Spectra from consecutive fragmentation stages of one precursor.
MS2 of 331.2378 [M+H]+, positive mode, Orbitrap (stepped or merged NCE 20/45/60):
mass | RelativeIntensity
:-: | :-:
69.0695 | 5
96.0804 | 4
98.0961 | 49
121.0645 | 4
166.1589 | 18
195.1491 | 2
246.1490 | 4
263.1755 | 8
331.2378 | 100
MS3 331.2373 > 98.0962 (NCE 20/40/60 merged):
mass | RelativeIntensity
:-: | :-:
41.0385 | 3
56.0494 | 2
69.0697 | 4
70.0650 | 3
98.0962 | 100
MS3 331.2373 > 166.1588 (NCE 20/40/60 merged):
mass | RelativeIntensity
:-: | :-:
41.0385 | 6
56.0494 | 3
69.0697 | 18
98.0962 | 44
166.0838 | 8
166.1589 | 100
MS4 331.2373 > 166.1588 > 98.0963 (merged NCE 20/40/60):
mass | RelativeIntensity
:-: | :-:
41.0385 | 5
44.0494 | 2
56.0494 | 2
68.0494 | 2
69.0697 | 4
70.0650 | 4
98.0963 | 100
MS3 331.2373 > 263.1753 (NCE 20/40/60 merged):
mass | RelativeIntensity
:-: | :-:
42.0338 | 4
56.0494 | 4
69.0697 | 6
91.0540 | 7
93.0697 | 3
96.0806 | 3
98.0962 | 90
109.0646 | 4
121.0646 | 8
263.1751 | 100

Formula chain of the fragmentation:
C20H31N2O2+ -(C14H19NO2)-> C6H12N+
C20H31N2O2+ -(C9H11NO2)-> C11H20N+ -(C5H8)-> C6H12N+
C20H31N2O2+ -(C5H8)-> C15H23N2O2+
- Which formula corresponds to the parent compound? C20H30N2O2
- Structural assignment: Cc1cccc(OCC(=O)NCC2CCN(C3CCCC3)CC2)c1
